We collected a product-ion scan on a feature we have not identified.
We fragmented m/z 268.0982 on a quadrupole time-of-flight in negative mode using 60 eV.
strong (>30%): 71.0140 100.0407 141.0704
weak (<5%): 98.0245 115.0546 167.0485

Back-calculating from [M-H]-, 268.0982 + 1.0073 yields a neutral mass of 269.1055 Da.
Candidate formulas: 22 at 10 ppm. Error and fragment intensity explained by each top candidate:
C16H15NO3 +1.1 ppm, 100%
C10H16N5O2P +4.9 ppm, 100%
C9H12FN7O2 +6.8 ppm, 100%
Coverage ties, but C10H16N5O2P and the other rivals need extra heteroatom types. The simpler C16H15NO3 is right (+1.1 ppm; RDBE 10).
Main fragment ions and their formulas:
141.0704 C11H9-, loss of C5H5NO3
100.0407 C4H6NO2-, loss of C12H8O
71.0140 C3H3O2-, loss of C13H11NO
Substructure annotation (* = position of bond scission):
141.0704 *Cc1cccc2ccccc12
100.0407 *N1CC(C(=O)O)C1
Assigned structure O=C(O)C1CN(C(=O)Cc2cccc3ccccc23)C1; molecular formula C16H15NO3.
